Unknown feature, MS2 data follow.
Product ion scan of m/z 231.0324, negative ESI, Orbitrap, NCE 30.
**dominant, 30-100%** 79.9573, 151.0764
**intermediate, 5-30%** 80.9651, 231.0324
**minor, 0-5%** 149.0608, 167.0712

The [M-H]- assignment implies a neutral mass of 231.0324 + 1.0073 = 232.0397 Da.
Mass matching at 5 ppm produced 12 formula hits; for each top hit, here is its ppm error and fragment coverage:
C10H5FN4O2 +0.1 ppm, 0%
C6H10F2O7 +0.9 ppm, 0%
C11H9N2O2P -2.1 ppm, 0%
C7H14F2O2S2 -2.8 ppm, 2%
C9H12O5S -3.7 ppm, 100%
m/z 151.0764: C9H11O2- (C9H12O5S); unassigned (C7H14F2O2S2).
With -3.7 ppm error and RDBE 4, C9H12O5S fits the fragments better than the alternatives.
Interpreting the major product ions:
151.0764 C9H11O2-, loss of sulfur trioxide (O3S)
80.9651 HO3S-, loss of C9H10O2
79.9573 O3S-, loss of C9H11O2; SO3 radical anion
Annotation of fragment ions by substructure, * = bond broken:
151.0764 *Oc1cc(C)c(C)c(O)c1C
80.9651 *S(=O)(=O)O
79.9573 *S(=O)(=O)O
These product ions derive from Cc1cc(OS(=O)(=O)O)c(C)c(O)c1C, molecular formula C9H12O5S.
